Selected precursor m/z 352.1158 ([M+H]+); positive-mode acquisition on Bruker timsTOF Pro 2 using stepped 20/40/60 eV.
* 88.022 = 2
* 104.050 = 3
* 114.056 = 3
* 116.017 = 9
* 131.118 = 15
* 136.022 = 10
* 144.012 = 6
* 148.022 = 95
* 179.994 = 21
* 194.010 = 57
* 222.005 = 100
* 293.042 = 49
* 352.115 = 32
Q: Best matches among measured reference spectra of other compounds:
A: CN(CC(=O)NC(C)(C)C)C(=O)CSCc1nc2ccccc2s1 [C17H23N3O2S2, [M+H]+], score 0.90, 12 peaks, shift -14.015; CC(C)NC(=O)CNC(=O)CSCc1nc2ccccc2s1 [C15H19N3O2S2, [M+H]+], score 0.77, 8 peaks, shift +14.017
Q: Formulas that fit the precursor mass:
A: C9H18F4N5O3P (+0.5 ppm), C13H19F6NOS (-1.8 ppm), C16H21N3O2S2 (+2.9 ppm), C17H18FNO6 (-9.4 ppm); 89 CHNOPSFCl formulas within 10 ppm
Q: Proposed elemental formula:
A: C16H21N3O2S2
Q: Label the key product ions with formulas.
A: 293.042 C13H13N2O2S2+, 222.005 C10H8NOS2+, 194.010 C9H8NS2+, 179.994 C8H6NS2+, 148.022 C8H6NS+
Q: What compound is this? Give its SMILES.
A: CC(C)NC(=O)CN(C)C(=O)CSCc1nc2ccccc2s1
